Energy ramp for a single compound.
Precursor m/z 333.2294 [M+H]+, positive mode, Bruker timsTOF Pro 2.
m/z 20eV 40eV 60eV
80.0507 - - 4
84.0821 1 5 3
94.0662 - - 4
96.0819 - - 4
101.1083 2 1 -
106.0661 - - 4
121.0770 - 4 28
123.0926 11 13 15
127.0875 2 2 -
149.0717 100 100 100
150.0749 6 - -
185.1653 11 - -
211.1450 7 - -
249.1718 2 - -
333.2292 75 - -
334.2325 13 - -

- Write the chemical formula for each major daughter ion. 185.1653 C10H21N2O+, 149.0717 C8H9N2O+, 123.0926 C7H11N2+, 121.0770 C7H9N2+
- Elemental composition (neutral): C18H28N4O2
- Compound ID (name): 1-(2,6-dimethylpyridin-3-yl)-3-[1-(3-methylbutanoyl)piperidin-4-yl]urea
- What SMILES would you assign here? Cc1ccc(NC(=O)NC2CCN(C(=O)CC(C)C)CC2)c(C)n1
